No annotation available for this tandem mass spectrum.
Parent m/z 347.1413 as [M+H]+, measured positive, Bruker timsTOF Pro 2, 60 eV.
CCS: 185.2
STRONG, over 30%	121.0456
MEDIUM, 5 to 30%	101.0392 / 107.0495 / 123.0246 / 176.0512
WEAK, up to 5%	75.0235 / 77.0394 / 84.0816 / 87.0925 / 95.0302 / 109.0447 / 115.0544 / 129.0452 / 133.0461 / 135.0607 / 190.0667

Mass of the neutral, [M+H]+ basis: 347.1413 - 1.0073 = 346.1340 Da
Within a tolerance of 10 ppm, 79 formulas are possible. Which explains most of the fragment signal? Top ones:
C19H15FN6 -0.6 ppm, 100%
C18H19FN2O4 +3.3 ppm, 100%
C16H16F2N6O -3.9 ppm, 100%
Coverage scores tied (C18H19FN2O4, C19H15FN6); formula set to C18H19FN2O4 (+3.3 ppm, RDBE 10).
Proposed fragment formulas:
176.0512 C10H7FNO+, loss of C8H13NO3
107.0495 C7H7O+, loss of C11H13FN2O3
Cleaved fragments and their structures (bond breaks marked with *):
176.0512 *Cc1ncc(-c2ccc(F)cc2)o1
Our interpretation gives 1-{3-[5-(4-fluorophenyl)-1,3-oxazol-2-yl]propanoyl}piperidine-4-carboxylic acid (C18H19FN2O4): O=C(O)C1CCN(C(=O)CCc2ncc(-c3ccc(F)cc3)o2)CC1
